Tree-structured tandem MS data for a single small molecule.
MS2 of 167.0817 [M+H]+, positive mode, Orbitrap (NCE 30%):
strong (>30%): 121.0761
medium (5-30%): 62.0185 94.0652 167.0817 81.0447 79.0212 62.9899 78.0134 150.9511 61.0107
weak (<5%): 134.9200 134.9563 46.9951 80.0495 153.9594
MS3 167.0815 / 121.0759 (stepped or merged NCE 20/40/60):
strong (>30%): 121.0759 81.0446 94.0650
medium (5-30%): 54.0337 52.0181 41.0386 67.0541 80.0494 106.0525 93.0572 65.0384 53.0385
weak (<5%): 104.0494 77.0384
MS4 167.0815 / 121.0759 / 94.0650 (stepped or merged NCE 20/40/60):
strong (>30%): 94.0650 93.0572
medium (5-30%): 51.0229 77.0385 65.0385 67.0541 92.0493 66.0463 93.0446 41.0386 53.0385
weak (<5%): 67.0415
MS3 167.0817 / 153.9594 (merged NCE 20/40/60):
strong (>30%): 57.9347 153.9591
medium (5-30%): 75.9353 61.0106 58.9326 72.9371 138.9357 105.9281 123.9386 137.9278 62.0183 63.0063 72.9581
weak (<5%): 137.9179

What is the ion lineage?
C8H11N2O2+, minus CH2O2 gives C7H9N2+, minus CHN gives C6H8N+
- Suggest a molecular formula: C8H10N2O2
- Write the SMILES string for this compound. O=C(O)Cn1ccc(C2CC2)n1
